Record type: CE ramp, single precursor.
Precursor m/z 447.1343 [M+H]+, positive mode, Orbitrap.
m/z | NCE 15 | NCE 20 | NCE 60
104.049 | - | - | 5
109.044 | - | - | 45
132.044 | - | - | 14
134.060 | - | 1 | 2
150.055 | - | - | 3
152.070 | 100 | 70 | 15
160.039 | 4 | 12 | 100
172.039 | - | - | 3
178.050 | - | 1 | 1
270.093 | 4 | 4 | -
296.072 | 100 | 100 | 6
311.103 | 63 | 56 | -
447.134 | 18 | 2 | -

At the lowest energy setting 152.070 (C8H10NO2+) is the base peak; at the highest, 160.039 (C9H6NO2+) is.
MS2 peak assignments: 311.103 C17H15N2O4+; 296.072 C17H11FNO3+; 160.039 C9H6NO2+; 152.070 C8H10NO2+; 132.044 C8H6NO+; 109.044 C7H6F+. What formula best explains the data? C25H19FN2O5. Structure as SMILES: O=C(Cc1ccc(F)cc1)Nc1c(C(=O)Nc2ccc3c(c2)OCCO3)oc2ccccc12.
